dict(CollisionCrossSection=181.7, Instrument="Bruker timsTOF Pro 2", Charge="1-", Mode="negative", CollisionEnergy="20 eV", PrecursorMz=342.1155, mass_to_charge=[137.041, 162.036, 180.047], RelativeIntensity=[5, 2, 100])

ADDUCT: [M-H]-
FORMULA: C19H18FNO4
SMILES: CC(CNC(=O)C1Cc2cc(F)ccc2O1)(C(=O)O)c1ccccc1
